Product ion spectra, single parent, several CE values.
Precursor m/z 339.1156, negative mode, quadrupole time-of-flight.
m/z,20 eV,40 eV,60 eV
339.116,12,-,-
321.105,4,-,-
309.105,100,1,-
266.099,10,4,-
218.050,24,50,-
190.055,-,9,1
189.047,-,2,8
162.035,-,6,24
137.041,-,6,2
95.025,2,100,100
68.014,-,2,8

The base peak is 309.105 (C18H14FN2O2-) when the collision energy is low and 95.025 (C4H3N2O-) when it is high.
{"adduct": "[M-H]-", "fragments": "309.105 C18H14FN2O2-, 218.050 C11H7FN2O2-, 95.025 C4H3N2O-", "formula": "C19H17FN2O3", "smiles": "c1(F)ccc(-c2nc(CC(=O)NC(CO)c3ccccc3)co2)cc1"}
